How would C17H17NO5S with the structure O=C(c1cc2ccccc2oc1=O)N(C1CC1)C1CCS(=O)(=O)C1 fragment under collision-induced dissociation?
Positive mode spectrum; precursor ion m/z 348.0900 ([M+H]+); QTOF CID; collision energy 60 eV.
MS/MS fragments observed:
pic 191.036 / 2
pic 173.024 / 100 [C10H5O3+]
pic 145.029 / 32 [C9H5O2+]
pic 129.035 / 4 [C9H5O+]
pic 101.039 / 77 [C8H5+]
pic 89.039 / 48
pic 75.024 / 9
CCS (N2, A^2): 175.7
